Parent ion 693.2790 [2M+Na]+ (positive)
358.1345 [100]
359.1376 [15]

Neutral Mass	335.1445
Formula	C17H19F2N3O2
Instrument	Bruker timsTOF Pro 2
Collision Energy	40 eV
Ccs	263.0
